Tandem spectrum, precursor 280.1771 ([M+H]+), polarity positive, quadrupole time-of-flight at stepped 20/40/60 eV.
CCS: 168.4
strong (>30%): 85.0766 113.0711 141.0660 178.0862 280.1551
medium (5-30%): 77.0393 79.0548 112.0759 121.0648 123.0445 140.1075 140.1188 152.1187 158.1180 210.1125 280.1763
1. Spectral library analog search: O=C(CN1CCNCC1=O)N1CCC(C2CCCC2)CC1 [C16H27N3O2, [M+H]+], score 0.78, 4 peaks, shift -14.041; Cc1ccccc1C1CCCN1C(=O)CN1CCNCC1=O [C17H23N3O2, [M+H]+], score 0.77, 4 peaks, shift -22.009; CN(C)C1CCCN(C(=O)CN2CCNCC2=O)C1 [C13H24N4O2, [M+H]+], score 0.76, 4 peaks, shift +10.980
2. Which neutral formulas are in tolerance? C13H21N5O2 (+1.1 ppm), C13H29NOS2 (+2.7 ppm), C10H22FN5O3 (-3.0 ppm), C8H22ClN9 (+4.1 ppm); 8 CHNOPSFCl formulas within 10 ppm
3. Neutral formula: C13H21N5O2
4. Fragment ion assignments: 210.1125 C9H14N4O2+; 141.0660 C6H9N2O2+; 140.1188 C7H14N3+; 113.0711 C5H9N2O+; 85.0766 C4H9N2+
5. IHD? 6
6. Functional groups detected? amide, lactam, secondary amine, piperazine, pyrazole
7. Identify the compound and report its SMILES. CCn1nc(C)c(NC(=O)CN2CCNCC2=O)c1C
8. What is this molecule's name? N-(1-ethyl-3,5-dimethyl-1H-pyrazol-4-yl)-2-(2-oxopiperazin-1-yl)acetamide
